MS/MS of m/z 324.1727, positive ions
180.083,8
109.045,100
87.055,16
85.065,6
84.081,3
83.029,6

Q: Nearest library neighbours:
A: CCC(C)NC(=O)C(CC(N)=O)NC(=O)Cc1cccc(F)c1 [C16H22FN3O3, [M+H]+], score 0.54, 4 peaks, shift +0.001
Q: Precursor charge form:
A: [M+H]+
Q: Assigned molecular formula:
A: C16H22FN3O3
Q: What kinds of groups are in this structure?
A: amide, urea, benzene ring, aryl fluoride
Q: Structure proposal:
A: O=C(Cc1ccc(F)cc1)NCCNC(=O)NCC1CCCO1
Q: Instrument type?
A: Bruker timsTOF Pro 2
Q: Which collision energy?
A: 60 eV
Q: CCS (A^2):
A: 180.7
